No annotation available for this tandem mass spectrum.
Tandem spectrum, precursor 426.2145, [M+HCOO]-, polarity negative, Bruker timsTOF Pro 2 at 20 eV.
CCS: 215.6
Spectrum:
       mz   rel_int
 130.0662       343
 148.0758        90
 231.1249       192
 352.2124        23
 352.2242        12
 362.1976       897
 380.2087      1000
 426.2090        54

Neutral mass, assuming [M+HCOO]-: 426.2145 - 44.9982 = 381.2163 Da.
Elemental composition C21H27N5O2 (-0.5 ppm, RDBE 11), picked from 35 formulas within 10 ppm.
Annotated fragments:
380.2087 C21H26N5O2-, loss of formic acid from the adduct (CH2O2)
362.1976 C21H24N5O-, loss of CH4O3
231.1249 C12H15N4O-, loss of C10H13NO3
148.0758 C9H10NO-, loss of C13H18N4O3
130.0662 C9H8N-, loss of C13H20N4O4
Parts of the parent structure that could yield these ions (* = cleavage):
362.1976 *C1Cc2ccccc2C1NC(=O)NCc1ccc(N2CCN(C)CC2)nc1
231.1249 *C(=O)NCc1ccc(N2CCN(C)CC2)nc1
148.0758 *NC1c2ccccc2CC1O
130.0662 *NC1c2ccccc2CC1*
Pretty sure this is 3-(2-hydroxy-2,3-dihydro-1H-inden-1-yl)-1-{[6-(4-methylpiperazin-1-yl)pyridin-3-yl]methyl}urea, C21H27N5O2, SMILES CN1CCN(c2ccc(CNC(=O)NC3c4ccccc4CC3O)cn2)CC1.
